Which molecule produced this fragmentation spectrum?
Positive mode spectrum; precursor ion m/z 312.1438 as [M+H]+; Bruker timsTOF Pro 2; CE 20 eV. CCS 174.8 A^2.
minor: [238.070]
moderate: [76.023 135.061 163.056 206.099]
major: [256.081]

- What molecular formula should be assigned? C16H22FNO2S
- Structure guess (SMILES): CC(C)(C)S(=O)CCNC(=O)C1(c2ccc(F)cc2)CC1
- So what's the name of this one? 1-(4-fluorophenyl)-N-[2-(2-methylpropane-2-sulfinyl)ethyl]cyclopropane-1-carboxamide
